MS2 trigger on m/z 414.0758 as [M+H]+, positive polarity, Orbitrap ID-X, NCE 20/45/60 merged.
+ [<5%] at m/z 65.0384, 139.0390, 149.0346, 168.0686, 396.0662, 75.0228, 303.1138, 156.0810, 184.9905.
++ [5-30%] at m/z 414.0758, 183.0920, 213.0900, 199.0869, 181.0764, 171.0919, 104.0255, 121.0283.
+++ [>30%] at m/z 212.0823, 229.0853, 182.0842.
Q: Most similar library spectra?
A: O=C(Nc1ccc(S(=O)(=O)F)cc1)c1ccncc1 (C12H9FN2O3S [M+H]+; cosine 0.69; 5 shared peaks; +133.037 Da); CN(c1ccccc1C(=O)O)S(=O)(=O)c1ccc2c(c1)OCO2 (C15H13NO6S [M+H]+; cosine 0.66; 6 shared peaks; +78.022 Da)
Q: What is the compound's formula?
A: C19H15N3O6S
Q: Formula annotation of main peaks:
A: 212.0823 C12H10N3O+; 199.0869 C12H11N2O+; 183.0920 C12H11N2+; 181.0764 C12H9N2+; 171.0919 C11H11N2+; 149.0346 C7H5N2O2+; 121.0283 C7H5O2+; 104.0255 C7H4O+
Q: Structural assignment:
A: Cc1cc([N+](=O)[O-])c(NS(=O)(=O)c2cccc(C(=O)O)c2)cc1-c1cccnc1
Q: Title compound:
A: Alofanib
